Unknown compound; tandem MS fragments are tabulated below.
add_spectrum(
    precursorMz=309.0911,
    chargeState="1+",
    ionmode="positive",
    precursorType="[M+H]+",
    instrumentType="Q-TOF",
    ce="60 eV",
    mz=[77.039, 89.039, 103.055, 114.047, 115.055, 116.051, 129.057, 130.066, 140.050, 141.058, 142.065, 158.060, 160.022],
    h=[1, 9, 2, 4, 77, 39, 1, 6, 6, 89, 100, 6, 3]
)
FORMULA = C14H16N2O4S
SMILES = Cc1ccc2cccnc2c1S(=O)(=O)N(C)CCC(=O)O
